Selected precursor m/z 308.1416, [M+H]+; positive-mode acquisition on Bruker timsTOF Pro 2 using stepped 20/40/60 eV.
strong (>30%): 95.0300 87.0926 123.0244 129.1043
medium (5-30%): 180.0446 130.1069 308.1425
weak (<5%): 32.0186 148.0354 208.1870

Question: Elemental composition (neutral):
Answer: C15H18FN3O3
Question: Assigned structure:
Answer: CN1CCN(C(=O)CNC(=O)c2ccc(F)cc2)CCC1=O
